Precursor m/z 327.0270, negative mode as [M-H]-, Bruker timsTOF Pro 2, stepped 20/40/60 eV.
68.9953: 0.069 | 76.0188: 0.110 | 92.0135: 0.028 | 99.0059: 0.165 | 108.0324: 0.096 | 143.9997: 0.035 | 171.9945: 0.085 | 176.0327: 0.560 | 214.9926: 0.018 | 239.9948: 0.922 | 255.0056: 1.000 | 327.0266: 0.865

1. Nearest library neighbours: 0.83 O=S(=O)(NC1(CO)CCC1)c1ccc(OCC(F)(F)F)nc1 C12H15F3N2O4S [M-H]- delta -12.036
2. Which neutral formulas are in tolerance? C10H11F3N2O5S (+0.6 ppm), C9H13ClF4O6 (+1.8 ppm), C10H14ClF5O2S (+6.0 ppm), C15H9ClN4O3 (-6.2 ppm); 113 CHNOPSFCl formulas within 10 ppm
3. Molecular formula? C10H11F3N2O5S
4. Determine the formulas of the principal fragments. 255.0056 C7H6F3N2O3S-; 239.9948 C7H5F3NO3S-; 176.0327 C7H5F3NO-; 171.9945 C5H4N2O3S-; 143.9997 C4H4N2O2S-; 99.0059 C2H2F3O-; 76.0188 C5H2N-; 68.9953 CF3-
5. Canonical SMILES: CC(NS(=O)(=O)c1ccc(OCC(F)(F)F)nc1)C(=O)O
